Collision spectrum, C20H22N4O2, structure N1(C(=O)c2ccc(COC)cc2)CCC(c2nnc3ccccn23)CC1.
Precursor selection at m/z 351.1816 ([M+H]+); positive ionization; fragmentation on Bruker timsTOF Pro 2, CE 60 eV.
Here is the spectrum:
moz 89.0391 | rel_int 1000 | id C7H5+
moz 91.0543 | rel_int 30 | id C7H7+
moz 118.0417 | rel_int 42 | id C6H4N3+
moz 121.0655 | rel_int 51 | id C8H9O+
moz 149.0607 | rel_int 319 | id C9H9O2+
CCS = 187.2
